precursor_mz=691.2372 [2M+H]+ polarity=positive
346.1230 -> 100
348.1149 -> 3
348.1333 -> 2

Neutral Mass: 345.1147
Formula: C17H19N3O3S
Precursor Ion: C34H39N6O6S2+
Instrument: Bruker timsTOF Pro 2
Collision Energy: 20 eV
